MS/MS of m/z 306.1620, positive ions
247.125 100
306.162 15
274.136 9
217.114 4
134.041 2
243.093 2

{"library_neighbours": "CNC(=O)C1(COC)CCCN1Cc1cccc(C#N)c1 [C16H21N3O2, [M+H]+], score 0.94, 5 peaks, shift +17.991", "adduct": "[M+H]+", "neutral_mass": "305.1540", "formula": "C16H20FN3O2", "neutral_losses": "CH4O (methanol) to 274.136", "smiles": "CNC(=O)C1(COC)CCCN1Cc1ccc(F)c(C#N)c1", "instrument": "Bruker timsTOF Pro 2", "collision_energy": "20 eV", "ccs": "174.4"}
